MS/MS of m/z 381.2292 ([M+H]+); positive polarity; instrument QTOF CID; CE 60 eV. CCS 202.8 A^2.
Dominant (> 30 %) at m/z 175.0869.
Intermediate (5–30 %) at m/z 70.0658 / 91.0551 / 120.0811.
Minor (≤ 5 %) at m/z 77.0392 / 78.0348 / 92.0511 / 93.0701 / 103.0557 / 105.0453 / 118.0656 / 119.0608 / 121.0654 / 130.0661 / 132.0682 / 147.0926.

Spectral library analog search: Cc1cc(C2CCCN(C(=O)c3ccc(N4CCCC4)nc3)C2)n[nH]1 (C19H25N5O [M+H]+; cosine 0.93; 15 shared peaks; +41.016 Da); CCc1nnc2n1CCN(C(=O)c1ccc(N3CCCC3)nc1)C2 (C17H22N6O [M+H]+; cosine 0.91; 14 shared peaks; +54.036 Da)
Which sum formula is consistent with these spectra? C22H28N4O2
Note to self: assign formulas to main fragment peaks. 175.0869 C10H11N2O+, 120.0811 C8H10N+, 91.0551 C7H7+
Compound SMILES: C(=O)(c1ccc(N2CCCC2)nc1)N1CCN(Cc2ccccc2OC)CC1
